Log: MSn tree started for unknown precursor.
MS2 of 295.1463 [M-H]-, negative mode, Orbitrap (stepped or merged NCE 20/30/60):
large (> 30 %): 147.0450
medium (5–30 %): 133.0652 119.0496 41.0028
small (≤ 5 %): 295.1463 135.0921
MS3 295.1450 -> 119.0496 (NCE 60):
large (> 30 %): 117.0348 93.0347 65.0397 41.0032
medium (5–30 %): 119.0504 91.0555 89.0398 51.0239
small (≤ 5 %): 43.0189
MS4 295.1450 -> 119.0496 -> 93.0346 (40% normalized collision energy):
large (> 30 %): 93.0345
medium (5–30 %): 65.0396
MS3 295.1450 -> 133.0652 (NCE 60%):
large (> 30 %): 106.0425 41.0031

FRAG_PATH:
C18H19N2O2- -(C10H12N2O)-> C8H7O- -(C2H2)-> C6H5O-
C18H19N2O2- -(C9H10N2O)-> C9H9O-
Question: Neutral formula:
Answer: C18H20N2O2
Question: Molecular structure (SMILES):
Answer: CNCc1cccc(NC(=O)C2COc3ccccc3C2)c1
Question: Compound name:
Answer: N-{3-[(methylamino)methyl]phenyl}-3,4-dihydro-2H-1-benzopyran-3-carboxamide
